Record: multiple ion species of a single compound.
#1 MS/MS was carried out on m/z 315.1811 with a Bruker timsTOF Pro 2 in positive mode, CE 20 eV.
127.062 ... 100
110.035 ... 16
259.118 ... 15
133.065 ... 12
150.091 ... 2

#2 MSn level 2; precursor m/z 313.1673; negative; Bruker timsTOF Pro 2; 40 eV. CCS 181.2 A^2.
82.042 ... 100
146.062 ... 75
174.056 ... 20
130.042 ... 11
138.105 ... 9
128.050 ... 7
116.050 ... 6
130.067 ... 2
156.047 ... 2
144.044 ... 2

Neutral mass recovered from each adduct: 314.1738 from 315.1811 as [M+H]+; 314.1746 from 313.1673 as [M-H]-.
Formula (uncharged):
C17H22N4O2
Fragmentation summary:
from the [M+H]+ precursor, 259.118 C13H15N4O2+, 133.065 C9H9O+, 127.062 C4H7N4O+, 110.035 C4H4N3O+
Structural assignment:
CC(C)(C)n1nccc1NC(=O)NC1c2ccccc2CC1O
